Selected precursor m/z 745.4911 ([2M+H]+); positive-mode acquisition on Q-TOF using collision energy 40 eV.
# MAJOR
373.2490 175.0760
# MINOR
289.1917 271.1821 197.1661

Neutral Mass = 372.2413
Formula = C22H32N2O3
Fragments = 373.2490 C22H33N2O3+; 175.0760 C11H11O2+
Smiles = CC1CN(C(=O)C(C)(C)C)CC(C)N1C(=O)c1cccc2c1OCC2(C)C
